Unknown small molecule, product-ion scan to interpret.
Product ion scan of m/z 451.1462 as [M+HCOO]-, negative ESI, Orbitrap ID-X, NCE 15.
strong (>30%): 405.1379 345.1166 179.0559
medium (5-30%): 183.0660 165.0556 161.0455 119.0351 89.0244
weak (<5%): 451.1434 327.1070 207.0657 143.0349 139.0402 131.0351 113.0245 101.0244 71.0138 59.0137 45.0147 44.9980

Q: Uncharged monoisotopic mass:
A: 406.1475
Q: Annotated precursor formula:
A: C18H27O13-
Q: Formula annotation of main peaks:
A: 405.1379 C17H25O11-, 207.0657 C11H11O4-, 183.0660 C9H11O4-, 179.0559 C6H11O6-, 165.0556 C9H9O3-, 161.0455 C6H9O5-, 119.0351 C4H7O4-, 89.0244 C3H5O3-
Q: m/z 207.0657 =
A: C11H11O4-
Q: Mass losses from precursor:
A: CH2O2 (formic acid from the adduct) to 405.1379
Q: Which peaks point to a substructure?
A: 113.0245 = hexuronic-acid or hexose ring fragment; 59.0137 = acetate or sugar cross-ring ion
Q: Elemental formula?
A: C17H26O11
Q: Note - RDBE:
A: 5
Q: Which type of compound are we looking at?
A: Prenol lipids / Terpene glycosides
Q: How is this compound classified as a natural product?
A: Terpenoids; Monoterpenoids; Iridoids monoterpenoids
Q: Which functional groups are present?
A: ester, alcohol, glycoside
Q: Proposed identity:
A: 8-O-Acetylharpagide
Q: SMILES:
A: CC(=O)OC1(C)CC(O)C2(O)C=COC(OC3OC(CO)C(O)C(O)C3O)C12
